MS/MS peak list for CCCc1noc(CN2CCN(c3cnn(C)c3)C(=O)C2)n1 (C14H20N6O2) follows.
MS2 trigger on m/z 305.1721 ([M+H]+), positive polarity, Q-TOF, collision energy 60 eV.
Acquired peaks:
(81.045 66%)[C4H5N2+] (83.060 77%)[C4H7N2+] (95.060 98%)[C5H7N2+] (97.076 43%)[C5H9N2+] (108.056 95%)[C5H6N3+] (110.072 100%)[C5H8N3+] (124.087 98%)[C6H10N3+] (165.114 53%)[C8H13N4+]
Collision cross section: 178.3
